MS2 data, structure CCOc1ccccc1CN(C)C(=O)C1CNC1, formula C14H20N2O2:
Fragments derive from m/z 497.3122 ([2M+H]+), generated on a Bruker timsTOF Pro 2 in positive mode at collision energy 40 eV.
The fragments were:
91.055	6	C7H7+
135.081	100	C9H11O+
189.092	8	C12H13O2+
218.118	8	C13H16NO2+
249.160	5	C14H21N2O2+
497.313	5
CCS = 224.4
